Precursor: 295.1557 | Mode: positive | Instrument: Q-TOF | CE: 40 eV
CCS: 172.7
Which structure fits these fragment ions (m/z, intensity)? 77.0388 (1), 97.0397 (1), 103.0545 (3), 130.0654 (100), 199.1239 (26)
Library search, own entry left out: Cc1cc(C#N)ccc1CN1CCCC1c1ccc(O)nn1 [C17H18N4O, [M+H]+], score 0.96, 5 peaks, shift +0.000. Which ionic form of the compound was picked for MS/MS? [M+H-NH3]+. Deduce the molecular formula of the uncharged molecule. C17H21N5O. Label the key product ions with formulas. 199.1239 C13H15N2+; 130.0654 C9H8N+. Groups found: amide, tertiary amine, benzene ring, pyrrolidine, pyrimidine. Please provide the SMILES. Nc1ncncc1C(=O)NCc1ccc(CN2CCCC2)cc1.
